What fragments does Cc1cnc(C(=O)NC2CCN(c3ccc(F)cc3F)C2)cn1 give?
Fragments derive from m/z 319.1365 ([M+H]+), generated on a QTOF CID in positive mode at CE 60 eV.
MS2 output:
M/Z & intensity & ion \\
140.0315 & 100 & C7H4F2N+ \\
113.0205 & 33 & C6H3F2+ \\
142.0471 & 29 & C7H6F2N+ \\
120.0251 & 20 &  \\
93.0457 & 15 &  \\
148.0313 & 14 &  \\
95.0301 & 13 &  \\
127.0362 & 12 & C7H5F2+ \\
